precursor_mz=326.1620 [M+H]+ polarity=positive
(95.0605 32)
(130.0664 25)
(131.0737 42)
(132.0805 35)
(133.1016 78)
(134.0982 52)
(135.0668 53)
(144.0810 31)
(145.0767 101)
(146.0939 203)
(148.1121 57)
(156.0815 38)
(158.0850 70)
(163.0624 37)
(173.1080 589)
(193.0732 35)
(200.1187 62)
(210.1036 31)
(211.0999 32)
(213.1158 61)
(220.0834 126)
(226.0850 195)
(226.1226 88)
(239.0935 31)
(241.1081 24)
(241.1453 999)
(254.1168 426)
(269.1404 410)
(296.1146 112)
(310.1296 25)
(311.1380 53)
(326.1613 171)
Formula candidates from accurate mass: C17H19N5O2 (+2.6 ppm), C14H25F2NO3S (+7.4 ppm), C10H24FN7S2 (+8.8 ppm), C22H19N3 (-9.8 ppm); 31 CHNOPSFCl formulas within 10 ppm. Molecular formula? C17H19N5O2. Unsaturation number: 11. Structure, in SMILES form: Cc1ccc(N2CCn3c2nc2c3c(=O)n(C)c(=O)n2C)c(C)c1. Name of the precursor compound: 8-(2,4-dimethylphenyl)-1,3-dimethyl-1H,2H,3H,4H,6H,7H,8H-imidazo[1,2-g]purine-2,4-dione. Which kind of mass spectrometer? Bruker timsTOF Pro 2. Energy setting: 40 eV. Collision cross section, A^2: 179.3.
